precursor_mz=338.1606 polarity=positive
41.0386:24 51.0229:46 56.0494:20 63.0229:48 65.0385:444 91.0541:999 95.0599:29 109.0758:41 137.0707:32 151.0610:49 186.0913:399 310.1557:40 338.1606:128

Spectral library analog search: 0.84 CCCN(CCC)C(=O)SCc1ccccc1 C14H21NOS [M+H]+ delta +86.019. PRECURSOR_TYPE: [M+H]+. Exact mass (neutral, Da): 337.1539. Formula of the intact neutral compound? C18H19N5O2. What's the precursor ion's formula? C18H20N5O2+. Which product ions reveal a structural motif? 91.0541 = benzyl/tropylium. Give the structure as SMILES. C(c1ccccc1)N1CC(Cn2c(C)cn3nncc3c2=O)CC1=O. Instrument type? Orbitrap ID-X, MSn scans merged into one pseudo-MS2. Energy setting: NCE 20/30/40/60 merged.
